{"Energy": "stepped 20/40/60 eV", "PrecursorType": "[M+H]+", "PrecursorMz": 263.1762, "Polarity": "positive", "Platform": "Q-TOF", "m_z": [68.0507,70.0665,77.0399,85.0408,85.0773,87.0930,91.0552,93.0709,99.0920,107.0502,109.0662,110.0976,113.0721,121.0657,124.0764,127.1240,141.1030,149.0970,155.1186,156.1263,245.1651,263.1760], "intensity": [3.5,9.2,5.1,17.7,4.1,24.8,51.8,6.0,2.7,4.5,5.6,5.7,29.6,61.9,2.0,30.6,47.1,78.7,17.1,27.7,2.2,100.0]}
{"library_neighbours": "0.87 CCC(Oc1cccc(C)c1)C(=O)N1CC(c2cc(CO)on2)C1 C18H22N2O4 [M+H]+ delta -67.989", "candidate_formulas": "C8H22N8S (+0.4 ppm), C15H22N2O2 (+3.0 ppm), C8H19FN8O (+8.9 ppm), C12H26N2O2S (-9.8 ppm); 8 CHNOPSFCl formulas within 10 ppm", "formula": "C15H22N2O2", "precursor_ion": "C15H23N2O2+", "fragments": "156.1263 C8H16N2O+; 149.0970 C10H13O+; 141.1030 C7H13N2O+; 127.1240 C7H15N2+; 121.0657 C8H9O+; 113.0721 C5H9N2O+; 91.0552 C7H7+; 87.0930 C4H11N2+", "smiles": "CCC(Oc1cccc(C)c1)C(=O)N1CCC(N)C1"}
